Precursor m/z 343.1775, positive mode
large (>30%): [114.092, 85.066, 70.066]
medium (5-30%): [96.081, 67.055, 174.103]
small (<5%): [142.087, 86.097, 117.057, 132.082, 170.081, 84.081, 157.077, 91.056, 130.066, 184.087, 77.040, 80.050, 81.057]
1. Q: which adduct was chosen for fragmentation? [M+H]+
2. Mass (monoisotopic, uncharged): 342.1692
3. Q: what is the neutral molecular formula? C18H22N4O3
4. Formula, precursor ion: C18H23N4O3+
5. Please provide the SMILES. Cc1ccccc1-c1cc(NC(=O)CN2CCCCC(O)C2=O)[nH]n1
6. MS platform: Bruker timsTOF Pro 2
7. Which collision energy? 60 eV
8. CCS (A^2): 189.7
